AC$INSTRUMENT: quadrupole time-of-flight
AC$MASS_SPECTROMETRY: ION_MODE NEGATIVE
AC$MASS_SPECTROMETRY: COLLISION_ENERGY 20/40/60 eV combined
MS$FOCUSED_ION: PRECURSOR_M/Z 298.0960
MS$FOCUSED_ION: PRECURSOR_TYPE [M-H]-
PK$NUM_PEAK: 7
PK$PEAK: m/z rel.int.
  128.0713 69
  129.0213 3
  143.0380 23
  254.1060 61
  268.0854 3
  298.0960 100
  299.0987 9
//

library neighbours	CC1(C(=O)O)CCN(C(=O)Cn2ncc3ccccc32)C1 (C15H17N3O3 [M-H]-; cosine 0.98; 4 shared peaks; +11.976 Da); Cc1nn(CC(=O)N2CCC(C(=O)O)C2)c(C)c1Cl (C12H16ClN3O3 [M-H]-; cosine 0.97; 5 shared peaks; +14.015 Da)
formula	C13H18ClN3O3
precursor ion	C13H17ClN3O3-
fragments	268.0854 C12H15ClN3O2-; 254.1060 C12H17ClN3O-; 143.0380 C6H8ClN2-; 129.0213 C5H6ClN2-; 128.0713 C6H10NO2-
smiles	O=C(O)C1(C)CCN(C(=O)Cn2nc(C)c(Cl)c2C)C1
